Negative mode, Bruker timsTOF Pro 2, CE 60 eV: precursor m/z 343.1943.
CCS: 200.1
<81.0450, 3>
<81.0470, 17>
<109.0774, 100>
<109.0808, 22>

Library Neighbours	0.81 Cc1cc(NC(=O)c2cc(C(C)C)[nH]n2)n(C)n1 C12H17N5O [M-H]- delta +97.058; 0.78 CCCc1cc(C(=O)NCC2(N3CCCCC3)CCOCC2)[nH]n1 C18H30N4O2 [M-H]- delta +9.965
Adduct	[M-H]-
Candidate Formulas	C19H25FN4O (+1.0 ppm), C22H24N4 (+4.3 ppm), C14H25F5N4 (+4.8 ppm), C11H24N10O3 (-5.0 ppm), C16H29FN4OS (-8.8 ppm); 32 CHNOPSFCl formulas within 10 ppm
Formula	C19H25FN4O
Fragments	109.0774 C6H9N2-
Smiles	CC(C)c1cc(C(=O)NC2CCN(Cc3ccc(F)cc3)CC2)n[nH]1
Name	N-{1-[(4-fluorophenyl)methyl]piperidin-4-yl}-5-(propan-2-yl)-1H-pyrazole-3-carboxamide
